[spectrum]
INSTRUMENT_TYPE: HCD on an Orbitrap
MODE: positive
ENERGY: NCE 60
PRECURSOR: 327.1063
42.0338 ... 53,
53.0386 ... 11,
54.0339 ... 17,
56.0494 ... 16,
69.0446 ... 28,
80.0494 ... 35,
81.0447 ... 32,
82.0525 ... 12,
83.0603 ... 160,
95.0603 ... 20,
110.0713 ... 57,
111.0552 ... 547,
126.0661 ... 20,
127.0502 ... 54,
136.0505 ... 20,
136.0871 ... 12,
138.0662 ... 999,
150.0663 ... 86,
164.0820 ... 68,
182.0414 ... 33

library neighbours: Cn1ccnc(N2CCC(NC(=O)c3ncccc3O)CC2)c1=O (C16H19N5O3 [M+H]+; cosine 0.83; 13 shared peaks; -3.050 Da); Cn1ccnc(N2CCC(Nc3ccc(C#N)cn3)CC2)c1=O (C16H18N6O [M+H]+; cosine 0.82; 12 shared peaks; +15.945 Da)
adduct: [M+H]+
candidate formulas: C14H13F3N4O2 (-0.1 ppm), C9H19N4O7P (-0.3 ppm), C15H17F2N2O2P (-1.7 ppm), C16H17ClF2N2O (-2.2 ppm), C17H20F2S2 (+4.8 ppm); 35 CHNOPSFCl formulas within 5 ppm
formula: C14H13F3N4O2
precursor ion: C14H14F3N4O2+
fragments: 138.0662 C6H8N3O+; 111.0552 C5H7N2O+; 83.0603 C4H7N2+
smiles: Cn1ccnc(N2CC(Oc3ccnc(C(F)(F)F)c3)C2)c1=O
